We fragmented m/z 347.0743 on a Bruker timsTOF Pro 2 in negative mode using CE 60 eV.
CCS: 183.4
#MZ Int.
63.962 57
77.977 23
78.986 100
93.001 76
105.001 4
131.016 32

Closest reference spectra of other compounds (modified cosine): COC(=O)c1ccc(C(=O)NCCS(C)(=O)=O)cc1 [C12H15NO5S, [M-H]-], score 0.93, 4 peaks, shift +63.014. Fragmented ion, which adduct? [M+HCOO]-. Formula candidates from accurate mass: C12H18N2O3S2 (+0.7 ppm), C10H19ClO8 (-2.5 ppm), C12H12F6O2 (+6.4 ppm), C10H15FN6S2 (-7.5 ppm); 62 CHNOPSFCl formulas within 10 ppm. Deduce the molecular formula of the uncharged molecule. C12H18N2O3S2. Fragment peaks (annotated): 131.016 C5H7O2S-; 105.001 C3H5O2S-; 93.001 C2H5O2S-; 78.986 CH3O2S-; 77.977 CH2O2S-; 63.962 O2S-. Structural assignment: O=C(NCCc1cccs1)NC1CCCS(=O)(=O)C1.
